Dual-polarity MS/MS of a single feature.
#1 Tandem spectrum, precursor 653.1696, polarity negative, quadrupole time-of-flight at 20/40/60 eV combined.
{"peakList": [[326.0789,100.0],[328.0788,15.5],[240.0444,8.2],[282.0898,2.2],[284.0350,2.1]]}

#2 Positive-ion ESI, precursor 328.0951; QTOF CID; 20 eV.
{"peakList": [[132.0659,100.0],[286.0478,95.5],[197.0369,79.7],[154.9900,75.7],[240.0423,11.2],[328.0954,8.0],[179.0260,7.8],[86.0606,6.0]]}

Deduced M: 327.0884 from 653.1696 as [2M-H]-; 327.0878 from 328.0951 as [M+H]+.
FORMULA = C15H18ClNO5
FRAGMENTS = from the [M+H]+ precursor, 286.0478 C12H13ClNO5+, 240.0423 C11H11ClNO3+, 197.0369 C10H10ClO2+, 154.9900 C7H4ClO2+, 132.0659 C5H10NO3+
SMILES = O=C(O)C1CN(C(=O)c2cc(Cl)ccc2OC(C)C)CCO1
